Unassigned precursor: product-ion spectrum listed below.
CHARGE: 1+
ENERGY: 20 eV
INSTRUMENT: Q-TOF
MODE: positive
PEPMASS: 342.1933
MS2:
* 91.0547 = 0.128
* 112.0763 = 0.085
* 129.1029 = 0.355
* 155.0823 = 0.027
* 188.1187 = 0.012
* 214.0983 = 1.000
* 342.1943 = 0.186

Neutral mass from [M+H]+: 342.1933 - 1.0073 = 341.1860 Da.
Of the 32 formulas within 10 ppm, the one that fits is C18H23N5O2 (+2.5 ppm, RDBE 10).
Observed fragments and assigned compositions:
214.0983 C12H12N3O+, loss of C6H12N2O
129.1029 C6H13N2O+, loss of C12H11N3O
112.0763 C6H10NO+, loss of C12H14N4O
91.0547 C7H7+, loss of C11H17N5O2; benzyl/tropylium
Explained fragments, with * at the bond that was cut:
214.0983 *C(=O)Nc1cc(C)nn1Cc1ccccc1
129.1029 *N1CCC(C(N)=O)CC1
91.0547 *Cc1ccccc1
Output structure C1CN(C(=O)Nc2cc(C)nn2Cc2ccccc2)CCC1C(N)=O, formula C18H23N5O2.
